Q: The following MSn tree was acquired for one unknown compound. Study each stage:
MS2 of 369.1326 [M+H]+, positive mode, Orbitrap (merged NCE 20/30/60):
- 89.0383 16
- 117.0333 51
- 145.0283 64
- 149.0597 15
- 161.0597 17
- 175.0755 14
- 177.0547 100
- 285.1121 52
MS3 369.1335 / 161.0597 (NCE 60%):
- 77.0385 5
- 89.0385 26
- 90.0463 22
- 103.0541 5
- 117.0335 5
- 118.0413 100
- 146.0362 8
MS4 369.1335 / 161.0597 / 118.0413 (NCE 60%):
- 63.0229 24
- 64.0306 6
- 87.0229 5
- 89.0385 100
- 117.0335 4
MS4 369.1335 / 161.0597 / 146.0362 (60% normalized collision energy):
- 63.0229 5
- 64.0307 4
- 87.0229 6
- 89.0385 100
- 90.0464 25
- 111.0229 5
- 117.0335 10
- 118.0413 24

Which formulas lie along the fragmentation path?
C21H21O6+, minus C11H12O4 gives C10H9O2+, minus C2H3O gives C8H6O+
C21H21O6+, minus C11H12O4 gives C10H9O2+, minus CH3 gives C9H6O2+
formula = C21H20O6
smiles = c1cc(O)c(OC)cc1C=CC(=O)C=C(O)C=Cc1ccc(O)c(OC)c1
name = (1E,4Z,6E)-5-hydroxy-1,7-bis(4-hydroxy-3-methoxyphenyl)hepta-1,4,6-trien-3-one
main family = Zingiberaceae
